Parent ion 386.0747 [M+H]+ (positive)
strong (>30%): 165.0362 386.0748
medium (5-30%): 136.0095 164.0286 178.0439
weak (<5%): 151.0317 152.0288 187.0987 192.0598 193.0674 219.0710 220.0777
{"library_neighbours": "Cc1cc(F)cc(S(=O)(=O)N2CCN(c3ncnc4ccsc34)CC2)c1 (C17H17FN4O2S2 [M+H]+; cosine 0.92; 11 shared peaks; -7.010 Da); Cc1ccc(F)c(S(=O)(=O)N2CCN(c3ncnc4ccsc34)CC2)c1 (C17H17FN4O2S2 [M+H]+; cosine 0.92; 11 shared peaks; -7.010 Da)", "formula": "C17H15N5O2S2", "smiles": "N#Cc1cccc(S(=O)(=O)N2CCN(c3ncnc4ccsc34)CC2)c1", "instrument": "Bruker timsTOF Pro 2", "collision_energy": "20/40/60 eV combined", "ccs": "184.1"}
